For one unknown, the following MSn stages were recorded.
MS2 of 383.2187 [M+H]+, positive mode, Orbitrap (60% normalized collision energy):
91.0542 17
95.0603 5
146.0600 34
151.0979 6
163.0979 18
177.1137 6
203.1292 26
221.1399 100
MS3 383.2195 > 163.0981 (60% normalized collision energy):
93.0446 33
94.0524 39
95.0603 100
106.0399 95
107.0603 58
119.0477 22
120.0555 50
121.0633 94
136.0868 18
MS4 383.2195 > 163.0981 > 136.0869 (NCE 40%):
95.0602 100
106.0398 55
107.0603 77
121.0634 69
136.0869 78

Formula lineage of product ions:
C20H27N6O2+ -(C12H16N2O2)-> C8H11N4+ -(CHN)-> C7H10N3+
Formula	C20H26N6O2
Smiles	COc1ccc(CNCC2CC(O)CN2c2cc(N(C)C)ncn2)cc1C#N
